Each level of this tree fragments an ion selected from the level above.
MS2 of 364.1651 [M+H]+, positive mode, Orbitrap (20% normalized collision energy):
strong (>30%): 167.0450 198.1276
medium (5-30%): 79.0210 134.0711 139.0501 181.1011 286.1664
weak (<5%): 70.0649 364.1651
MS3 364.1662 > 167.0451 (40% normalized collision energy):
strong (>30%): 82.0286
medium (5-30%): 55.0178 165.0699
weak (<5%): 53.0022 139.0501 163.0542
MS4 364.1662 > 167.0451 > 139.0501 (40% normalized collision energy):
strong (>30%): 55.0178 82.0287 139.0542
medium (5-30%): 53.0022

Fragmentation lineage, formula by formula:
C21H22N3O3+ -(C14H15N)-> C7H7N2O3+ -(CO)-> C6H7N2O2+
Question: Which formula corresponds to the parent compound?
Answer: C21H21N3O3
Question: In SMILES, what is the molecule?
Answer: Cn1c(=O)ccn(CC(=O)N2CCCC2c2cccc3ccccc23)c1=O
